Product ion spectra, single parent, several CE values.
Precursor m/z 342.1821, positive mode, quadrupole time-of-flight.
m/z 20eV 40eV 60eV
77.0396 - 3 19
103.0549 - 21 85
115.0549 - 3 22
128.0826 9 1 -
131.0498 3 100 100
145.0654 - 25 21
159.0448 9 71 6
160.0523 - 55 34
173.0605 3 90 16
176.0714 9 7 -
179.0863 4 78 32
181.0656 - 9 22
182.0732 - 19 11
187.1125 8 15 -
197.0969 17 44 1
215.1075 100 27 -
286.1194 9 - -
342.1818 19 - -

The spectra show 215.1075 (C14H15O2+) as the strongest signal at low energy, with 131.0498 (C9H7O+) taking its place at high energy.
adduct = [M+H]+
fragments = 215.1075 C14H15O2+, 197.0969 C14H13O+, 187.1125 C13H15O+, 181.0656 C13H9O+, 179.0863 C14H11+, 173.0605 C11H9O2+, 160.0523 C8H6N3O+, 159.0448 C10H7O2+
formula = C19H23N3O3
smiles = Cc1noc(CCNC(=O)C2CC23CC(C)(C)Oc2ccccc23)n1
